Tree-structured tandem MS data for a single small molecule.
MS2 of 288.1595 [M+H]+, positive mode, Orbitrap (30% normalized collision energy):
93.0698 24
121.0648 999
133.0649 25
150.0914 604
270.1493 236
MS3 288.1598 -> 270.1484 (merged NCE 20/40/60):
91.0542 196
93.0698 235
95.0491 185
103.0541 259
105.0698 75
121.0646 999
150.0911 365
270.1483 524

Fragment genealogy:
C17H22NO3+ -(H2O)-> C17H20NO2+
1. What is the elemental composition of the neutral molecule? C17H21NO3
2. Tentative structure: c1cc(C(O)C(C)NCCc2ccc(O)cc2)ccc1O
3. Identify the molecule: ritodrine
